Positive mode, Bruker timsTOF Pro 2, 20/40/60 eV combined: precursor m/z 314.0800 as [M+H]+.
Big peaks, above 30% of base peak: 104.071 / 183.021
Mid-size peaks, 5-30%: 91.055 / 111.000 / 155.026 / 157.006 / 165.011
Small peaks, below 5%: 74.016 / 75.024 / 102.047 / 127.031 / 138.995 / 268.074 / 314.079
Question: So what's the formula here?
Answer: C14H16ClNO5
Question: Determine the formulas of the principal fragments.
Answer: 183.021 C9H8ClO2+, 157.006 C7H6ClO2+, 155.026 C8H8ClO+, 104.071 C4H10NO2+, 91.055 C7H7+
Question: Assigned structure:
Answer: O=C(Cc1cc(Cl)c2c(c1)OCCO2)NC(C)(C)C(=O)O
